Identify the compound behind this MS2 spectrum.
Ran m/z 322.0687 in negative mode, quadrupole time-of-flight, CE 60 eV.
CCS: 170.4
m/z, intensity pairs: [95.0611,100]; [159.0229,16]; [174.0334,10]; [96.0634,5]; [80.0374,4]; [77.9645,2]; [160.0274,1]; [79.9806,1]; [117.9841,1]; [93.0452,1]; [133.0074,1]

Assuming [M-H]-, what neutral mass results? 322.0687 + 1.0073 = 323.0760 Da.
Formula: C11H15F2N3O4S, +2.6 ppm, RDBE 5 (one of 73 candidates at 10 ppm).
Diagnostic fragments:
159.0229 C5H7N2O2S-, loss of C6H7F2NO2
95.0611 C5H7N2-, loss of C6H7F2NO4S
Substructures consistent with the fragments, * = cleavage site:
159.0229 *S(=O)(=O)c1cn(C)nc1C
95.0611 *c1cn(C)nc1C
Assigned: 1-[(1,3-dimethyl-1H-pyrazol-4-yl)sulfonyl]-4,4-difluoropiperidine-3-carboxylic acid / C11H15F2N3O4S / Cc1nn(C)cc1S(=O)(=O)N1CCC(F)(F)C(C(=O)O)C1
